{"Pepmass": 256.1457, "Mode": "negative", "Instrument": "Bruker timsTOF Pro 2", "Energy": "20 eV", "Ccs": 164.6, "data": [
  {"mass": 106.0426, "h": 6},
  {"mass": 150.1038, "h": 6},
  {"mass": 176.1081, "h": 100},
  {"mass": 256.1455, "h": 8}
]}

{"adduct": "[M-H]-", "neutral_mass": "257.1528", "candidate_formulas": "C15H19N3O (+0.6 ppm), C12H20FN3O2 (-3.8 ppm), C10H19F4N3 (+5.7 ppm), C13H24NO2P (-5.8 ppm); 8 CHNOPSFCl formulas within 10 ppm", "formula": "C15H19N3O", "precursor_ion": "C15H18N3O-", "rdbe": "8", "groups": "tertiary amine, benzene ring, imidazole", "smiles": "CC1(C)CN(Cc2c[nH]cn2)Cc2ccccc2O1"}
